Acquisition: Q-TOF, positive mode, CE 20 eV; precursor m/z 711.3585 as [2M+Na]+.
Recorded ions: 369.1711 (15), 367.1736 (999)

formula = C18H24N4O3
precursor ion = C36H48N8NaO6+
fragments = 367.1736 C18H24N4NaO3+
